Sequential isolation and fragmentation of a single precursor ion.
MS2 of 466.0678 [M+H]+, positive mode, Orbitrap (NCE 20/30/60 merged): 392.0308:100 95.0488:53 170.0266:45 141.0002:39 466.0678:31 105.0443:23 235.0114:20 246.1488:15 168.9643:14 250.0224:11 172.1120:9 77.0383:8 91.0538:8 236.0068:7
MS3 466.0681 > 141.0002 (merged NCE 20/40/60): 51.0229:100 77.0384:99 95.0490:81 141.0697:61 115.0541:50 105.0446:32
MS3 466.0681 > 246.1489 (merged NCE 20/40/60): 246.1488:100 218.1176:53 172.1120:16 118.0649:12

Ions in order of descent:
C21H25BrNO4S+ -(C15H20BrNO2)-> C6H5O2S+
C21H25BrNO4S+ -(C6H5BrO2S)-> C15H20NO2+
Q: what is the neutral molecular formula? C21H24BrNO4S. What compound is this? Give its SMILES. S(=O)(=O)(c1ccccc1)N1CCC(Cc2ccccc2Br)(C(=O)OCC)CC1.
